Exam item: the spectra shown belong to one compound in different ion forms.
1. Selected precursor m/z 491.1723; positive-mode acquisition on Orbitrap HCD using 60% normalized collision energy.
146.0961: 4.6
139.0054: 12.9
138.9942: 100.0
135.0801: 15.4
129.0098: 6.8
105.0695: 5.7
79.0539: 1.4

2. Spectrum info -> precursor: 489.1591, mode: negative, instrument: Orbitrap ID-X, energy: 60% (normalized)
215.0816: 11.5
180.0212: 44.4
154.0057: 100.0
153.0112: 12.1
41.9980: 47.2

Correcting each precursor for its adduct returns 490.1650 from 491.1723 as [M+H]+; 490.1664 from 489.1591 as [M-H]-.
Determine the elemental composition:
C28H27ClN2O4
Fragment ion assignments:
from the [M-H]- precursor, 215.0816 C12H11N2O2-; 153.0112 C8H6ClO-; 41.9980 CNO-
Suggested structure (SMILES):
CCc1ccc(N2C(=O)CC(N(CCc3ccc(OC)cc3)C(=O)c3ccc(Cl)cc3)C2=O)cc1
